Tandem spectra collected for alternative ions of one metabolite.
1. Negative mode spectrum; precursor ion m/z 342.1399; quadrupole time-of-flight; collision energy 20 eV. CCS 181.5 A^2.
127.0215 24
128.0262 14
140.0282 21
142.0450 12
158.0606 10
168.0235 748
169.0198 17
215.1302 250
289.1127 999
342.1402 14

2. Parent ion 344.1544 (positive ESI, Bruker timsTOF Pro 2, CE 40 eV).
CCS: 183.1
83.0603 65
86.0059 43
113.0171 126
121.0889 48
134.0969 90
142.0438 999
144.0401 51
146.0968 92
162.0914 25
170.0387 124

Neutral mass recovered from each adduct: 343.1472 from 342.1399 as [M-H]-; 343.1471 from 344.1544 as [M+H]+.
Question: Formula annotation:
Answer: C17H21N5OS
Question: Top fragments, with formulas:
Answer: from the [M+H]+ precursor, 170.0387 C6H8N3OS+; 146.0968 C10H12N+; 142.0438 C5H8N3S+; 134.0969 C9H12N+; 113.0171 C4H5N2S+
Question: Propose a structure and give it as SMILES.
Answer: CCc1nnc(SCC(=O)N(CCC#N)c2cc(C)cc(C)c2)[nH]1
